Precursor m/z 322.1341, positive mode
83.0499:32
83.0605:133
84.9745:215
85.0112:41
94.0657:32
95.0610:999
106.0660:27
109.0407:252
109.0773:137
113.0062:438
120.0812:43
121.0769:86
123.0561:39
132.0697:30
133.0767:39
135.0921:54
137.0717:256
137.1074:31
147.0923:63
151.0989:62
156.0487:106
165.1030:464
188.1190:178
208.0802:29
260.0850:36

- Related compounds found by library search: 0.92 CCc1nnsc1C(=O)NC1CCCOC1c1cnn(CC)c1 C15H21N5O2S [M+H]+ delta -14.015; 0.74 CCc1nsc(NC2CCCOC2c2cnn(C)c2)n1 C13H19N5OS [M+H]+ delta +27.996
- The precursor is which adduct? [M+H]+
- Molecular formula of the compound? C14H19N5O2S
- What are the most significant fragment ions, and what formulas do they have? 165.1030 C9H13N2O+; 147.0923 C9H11N2+; 137.0717 C7H9N2O+; 121.0769 C7H9N2+; 109.0773 C6H9N2+; 109.0407 C5H5N2O+; 95.0610 C5H7N2+; 83.0605 C4H7N2+
- Which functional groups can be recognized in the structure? amide; pyrazole
- Structural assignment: CCc1nnsc1C(=O)NC1CCCOC1c1cnn(C)c1
- Instrument: Bruker timsTOF Pro 2
- CE: 40 eV
- Collision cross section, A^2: 178.3
